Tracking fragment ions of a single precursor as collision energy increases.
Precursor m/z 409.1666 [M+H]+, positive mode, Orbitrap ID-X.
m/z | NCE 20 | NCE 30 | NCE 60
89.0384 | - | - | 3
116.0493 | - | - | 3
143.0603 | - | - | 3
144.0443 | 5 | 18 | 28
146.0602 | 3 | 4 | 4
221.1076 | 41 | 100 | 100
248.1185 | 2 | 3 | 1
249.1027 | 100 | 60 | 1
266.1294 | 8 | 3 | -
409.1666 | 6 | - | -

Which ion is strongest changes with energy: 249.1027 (C16H13N2O+) at the low end, 221.1076 (C15H13N2+) at the high end.
Write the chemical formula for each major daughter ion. 249.1027 C16H13N2O+; 221.1076 C15H13N2+; 144.0443 C9H6NO+. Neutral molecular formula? C25H20N4O2. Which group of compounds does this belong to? Amino acids, peptides, and analogues. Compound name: Devazepide. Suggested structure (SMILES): CN1C(=O)C(NC(=O)c2cc3ccccc3[nH]2)N=C(c2ccccc2)c2ccccc21.
